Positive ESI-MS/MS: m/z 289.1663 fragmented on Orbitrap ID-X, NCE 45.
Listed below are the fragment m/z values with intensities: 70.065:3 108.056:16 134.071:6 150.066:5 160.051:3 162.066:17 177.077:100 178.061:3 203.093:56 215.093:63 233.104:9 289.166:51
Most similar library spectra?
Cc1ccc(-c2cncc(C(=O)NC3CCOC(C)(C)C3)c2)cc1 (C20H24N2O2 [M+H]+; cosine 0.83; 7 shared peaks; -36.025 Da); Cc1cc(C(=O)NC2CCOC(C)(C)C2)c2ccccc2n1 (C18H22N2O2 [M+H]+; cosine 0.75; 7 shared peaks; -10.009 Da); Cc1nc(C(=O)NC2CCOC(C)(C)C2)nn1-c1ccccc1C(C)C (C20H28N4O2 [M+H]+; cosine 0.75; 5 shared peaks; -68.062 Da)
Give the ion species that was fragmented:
[M+H]+
Calc. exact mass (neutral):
288.1586
Predicted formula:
C15H20N4O2
Total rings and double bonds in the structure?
8
Which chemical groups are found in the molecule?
amide, pyridine
SMILES:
C(=O)(NC1CCOC(C)(C)C1)c1ccc2nnc(C)n2c1
